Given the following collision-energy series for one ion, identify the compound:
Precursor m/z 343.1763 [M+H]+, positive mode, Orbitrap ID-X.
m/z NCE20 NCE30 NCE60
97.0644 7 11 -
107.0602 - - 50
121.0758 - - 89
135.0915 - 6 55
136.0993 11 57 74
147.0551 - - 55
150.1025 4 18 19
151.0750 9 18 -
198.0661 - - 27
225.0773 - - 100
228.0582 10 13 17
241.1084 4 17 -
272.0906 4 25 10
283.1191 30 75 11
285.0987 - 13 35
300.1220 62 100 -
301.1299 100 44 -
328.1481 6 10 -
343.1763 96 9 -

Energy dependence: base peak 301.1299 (C15H17N4O3+) at low CE -> 225.0773 (C12H9N4O+) at high CE.
Which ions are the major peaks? 301.1299 C15H17N4O3+; 300.1220 C15H16N4O3+; 285.0987 C14H13N4O3+; 283.1191 C15H15N4O2+; 272.0906 C13H12N4O3+; 241.1084 C13H13N4O+; 225.0773 C12H9N4O+; 198.0661 C11H8N3O+
Best-fit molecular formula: C18H22N4O3
Report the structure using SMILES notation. CCN(c1ccc(NC(=O)c2cnc(C(=O)OC)cn2)cc1)C(C)C
